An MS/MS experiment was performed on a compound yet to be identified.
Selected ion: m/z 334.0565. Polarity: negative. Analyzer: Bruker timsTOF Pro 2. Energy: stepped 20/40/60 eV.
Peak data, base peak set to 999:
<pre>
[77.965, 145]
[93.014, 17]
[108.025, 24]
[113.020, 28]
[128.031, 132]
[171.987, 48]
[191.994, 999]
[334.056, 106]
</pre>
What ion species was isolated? [M-H]-
What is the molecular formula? C13H15F2NO5S
Proposed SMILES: C1COCCC1(CC(=O)O)NS(=O)(=O)c1cc(F)ccc1F
